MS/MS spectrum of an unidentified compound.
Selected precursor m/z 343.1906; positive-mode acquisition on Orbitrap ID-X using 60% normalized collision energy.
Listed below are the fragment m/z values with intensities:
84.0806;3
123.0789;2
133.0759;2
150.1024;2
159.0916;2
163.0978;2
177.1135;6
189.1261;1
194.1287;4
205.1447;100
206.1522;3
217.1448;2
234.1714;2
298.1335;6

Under [M+H]+, neutral M equals 343.1906 - 1.0073 = 342.1833 Da.
Exam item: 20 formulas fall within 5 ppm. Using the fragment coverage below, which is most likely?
C14H26N6O2S -1.4 ppm, 100%
C12H20F2N10 -2.1 ppm, 97%
C22H22N4 -3.3 ppm, 96%
Equally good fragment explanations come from C14H26N6O2S and C12H20F2N10. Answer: C14H26N6O2S, with -1.4 ppm error and RDBE 5.
Candidate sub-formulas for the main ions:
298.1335 C12H20N5O2S+, loss of dimethylamine or ethylamine (C2H7N)
206.1522 C11H18N4+, loss of C3H9N2O2S
205.1447 C11H17N4+, loss of C3H10N2O2S
177.1135 C9H13N4+, loss of C5H14N2O2S
Fragment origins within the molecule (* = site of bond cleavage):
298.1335 *S(=O)(=O)NCCNc1nc(C)cc(N2CCCCC2)n1
206.1522 *CNc1nc(C)cc(N2CCCCC2)n1
205.1447 *CNc1nc(C)cc(N2CCCCC2)n1
177.1135 *Nc1nc(*)cc(N2CCCCC2)n1
Assigned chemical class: Organic nitrogen compounds > Organonitrogen compounds > Amines
Spectrum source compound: Cc1cc(N2CCCCC2)nc(NCCNS(=O)(=O)N(C)C)n1, C14H26N6O2S.
